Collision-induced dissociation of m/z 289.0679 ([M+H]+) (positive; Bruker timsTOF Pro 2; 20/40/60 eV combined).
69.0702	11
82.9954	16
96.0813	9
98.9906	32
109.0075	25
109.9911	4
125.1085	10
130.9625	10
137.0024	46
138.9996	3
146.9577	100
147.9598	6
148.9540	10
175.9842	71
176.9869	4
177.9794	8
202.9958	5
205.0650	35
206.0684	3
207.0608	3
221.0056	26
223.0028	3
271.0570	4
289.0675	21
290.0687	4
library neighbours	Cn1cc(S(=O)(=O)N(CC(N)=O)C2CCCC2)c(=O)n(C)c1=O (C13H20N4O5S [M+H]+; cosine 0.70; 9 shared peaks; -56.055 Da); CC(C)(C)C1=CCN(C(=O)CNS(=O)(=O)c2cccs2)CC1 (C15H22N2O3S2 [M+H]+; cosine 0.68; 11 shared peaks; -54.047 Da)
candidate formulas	C13H11F3O4 (-1.1 ppm), C11H16N2O3S2 (+1.4 ppm), C7H12F3N4O3P (+2.5 ppm), C11H16F4S2 (-8.1 ppm); 55 CHNOPSFCl formulas within 10 ppm
formula	C11H16N2O3S2
fragments	221.0056 C6H9N2O3S2+, 205.0650 C7H13N2O3S+, 175.9842 C5H6NO2S2+, 146.9577 C4H3O2S2+, 130.9625 C4H3OS2+, 125.1085 C7H13N2+, 82.9954 C4H3S+, 69.0702 C5H9+
rdbe	5
name	N-cyclopentyl-2-(thiophene-2-sulfonamido)acetamide
smiles	C1CCC(NC(=O)CNS(=O)(=O)c2cccs2)C1
